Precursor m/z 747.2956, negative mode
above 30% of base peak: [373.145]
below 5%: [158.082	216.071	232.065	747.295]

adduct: [2M-H]-
formula: C16H26N2O6S
fragments: 232.065 C9H14NO4S-; 158.082 C7H12NO3-
rdbe: 5
smiles: O=C(O)C(O)C1CCCN(S(=O)(=O)C2CN(C(=O)C3CCCC3)C2)C1
instrument: Bruker timsTOF Pro 2
collision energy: stepped 20/40/60 eV
ccs: 260.2
